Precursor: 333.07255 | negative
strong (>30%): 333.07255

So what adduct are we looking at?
[M-H]-
Anyone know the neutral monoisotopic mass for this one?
334.0799
Formula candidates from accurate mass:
C13H16F2N2O4S (-0.2 ppm), C16H13ClF2N4 (+0.4 ppm), C11H19ClN6S2 (-0.9 ppm); 46 CHNOPSFCl formulas within 5 ppm
Candidate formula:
C13H16F2N2O4S
Calc. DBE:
6
Instrument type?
Orbitrap ID-X
Energy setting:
NCE 20%
